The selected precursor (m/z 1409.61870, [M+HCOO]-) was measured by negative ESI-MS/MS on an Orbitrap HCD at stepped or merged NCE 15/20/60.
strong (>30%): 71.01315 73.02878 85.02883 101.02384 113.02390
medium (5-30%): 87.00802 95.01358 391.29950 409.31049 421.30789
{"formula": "C64H100O31", "fragments": "113.02390 C5H5O3-; 101.02384 C4H5O3-; 85.02883 C4H5O2-; 73.02878 C3H5O2-; 71.01315 C3H3O2-", "np_class": "Terpenoids / Triterpenoids", "smiles": "C1C=C2C3CC(C)(C)CCC34C(=O)OC3OCC(O)C(O)C3OC3OC(C)C(OC(=O)CC(C)(O)CC(=O)OCC5OC(OC6C(OC(CO)C(O)C6O)OC6C(O)CC7(C)C(CCC(C)(C17)C2(C)CC4O)C6(C)CO)C(O)C(O)C5O)C(OC1OCC(O)C(O)C1O)C3O", "name": "Tubeimoside III", "main_family": "Cucurbitaceae"}
